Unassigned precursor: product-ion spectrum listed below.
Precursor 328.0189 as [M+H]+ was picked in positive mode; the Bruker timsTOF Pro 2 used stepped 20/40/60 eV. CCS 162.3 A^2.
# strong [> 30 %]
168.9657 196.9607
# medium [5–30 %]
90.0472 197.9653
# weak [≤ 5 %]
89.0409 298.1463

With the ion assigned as [M+H]+, the free molecule has mass 328.0189 - 1.0073 = 327.0116.
Elemental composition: C13H14BrNO4, +3.1 ppm, RDBE 7.
Here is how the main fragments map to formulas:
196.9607 C8H6BrO+, loss of C5H9NO3
168.9657 C7H6Br+, loss of C6H9NO4
90.0472 C7H6+, loss of C6H9BrNO4
Fragment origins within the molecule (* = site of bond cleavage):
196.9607 *C(=O)c1cccc(Br)c1C
168.9657 *c1cccc(Br)c1C
90.0472 *c1cccc(*)c1C
In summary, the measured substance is Cc1c(Br)cccc1C(=O)N1CCOC(C(=O)O)C1, of composition C13H14BrNO4.
